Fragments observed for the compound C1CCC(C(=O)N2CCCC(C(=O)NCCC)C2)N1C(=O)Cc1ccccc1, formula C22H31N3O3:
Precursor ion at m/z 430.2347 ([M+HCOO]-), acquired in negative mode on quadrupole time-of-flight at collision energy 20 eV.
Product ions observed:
214.0871 100 C13H12NO2-
384.2293 97 C22H30N3O3-
266.1887 36 C14H24N3O2-
169.1343 14 C9H17N2O-
385.2284 6
